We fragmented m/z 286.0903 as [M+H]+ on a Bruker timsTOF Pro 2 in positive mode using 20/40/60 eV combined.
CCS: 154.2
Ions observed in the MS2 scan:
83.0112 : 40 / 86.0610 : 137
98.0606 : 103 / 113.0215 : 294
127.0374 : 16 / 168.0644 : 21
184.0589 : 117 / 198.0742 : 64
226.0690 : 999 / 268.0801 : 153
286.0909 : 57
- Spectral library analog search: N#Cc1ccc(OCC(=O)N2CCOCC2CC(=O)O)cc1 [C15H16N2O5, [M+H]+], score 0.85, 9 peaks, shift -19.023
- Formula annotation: C10H14F3NO5
- Structure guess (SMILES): N1(C(=O)COCC(F)(F)F)CCOCC1CC(=O)O
